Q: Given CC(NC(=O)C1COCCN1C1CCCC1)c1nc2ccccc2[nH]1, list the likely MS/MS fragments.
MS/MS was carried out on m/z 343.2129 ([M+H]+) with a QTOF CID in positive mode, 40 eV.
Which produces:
Moderate: 145.076 [C9H9N2+] | Intense: 86.060 [C4H8NO+],154.123 [C9H16NO+]
